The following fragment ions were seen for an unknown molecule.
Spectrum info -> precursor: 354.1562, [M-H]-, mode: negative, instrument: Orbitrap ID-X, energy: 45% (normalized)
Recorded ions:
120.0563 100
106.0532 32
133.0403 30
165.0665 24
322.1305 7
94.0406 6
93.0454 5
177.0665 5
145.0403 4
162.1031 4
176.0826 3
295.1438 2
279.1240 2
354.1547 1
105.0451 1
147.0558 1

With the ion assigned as [M-H]-, the free molecule has mass 354.1562 + 1.0073 = 355.1635.
Accurate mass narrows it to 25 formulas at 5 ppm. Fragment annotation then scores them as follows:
C12H22N9O2P +0.2 ppm, 97%
C13H22ClN9O -0.3 ppm, 86%
C18H21N5O3 -2.7 ppm, 100%
C16H20F3N5O +4.2 ppm, 83%
Fragment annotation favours C18H21N5O3, with a -2.7 ppm error and RDBE of 11.
Fragment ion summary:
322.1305 C17H16N5O2-, loss of methanol (CH4O)
177.0665 C9H9N2O2-, loss of C9H11N3O
165.0665 C8H9N2O2-, loss of C10H11N3O
145.0403 C8H5N2O-, loss of C10H15N3O2
133.0403 C7H5N2O-, loss of C11H15N3O2
120.0563 C6H6N3-, loss of C12H14N2O3
106.0532 C6H6N2-, loss of C12H14N3O3
94.0406 C4H4N3-, loss of C14H16N2O3
93.0454 C5H5N2-, loss of C13H15N3O3
Rough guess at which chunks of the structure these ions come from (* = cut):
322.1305 *C(=O)Nc1ccc(NC(=O)C2CCCN(c3cnccn3)C2)cc1
165.0665 *Nc1ccc(NC(=O)OC)cc1
106.0532 *Nc1ccc(N*)cc1
94.0406 *N(*)c1cnccn1
The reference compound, COC(=O)Nc1ccc(NC(=O)C2CCCN(c3cnccn3)C2)cc1, has the formula C18H21N5O3.
